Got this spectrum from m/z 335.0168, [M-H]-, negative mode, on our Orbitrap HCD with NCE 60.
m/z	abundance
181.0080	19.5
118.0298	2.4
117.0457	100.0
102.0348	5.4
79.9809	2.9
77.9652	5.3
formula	C14H12N2O4S2
smiles	N#Cc1cccc(S(=O)(=O)NC(CC(=O)O)c2ccsc2)c1
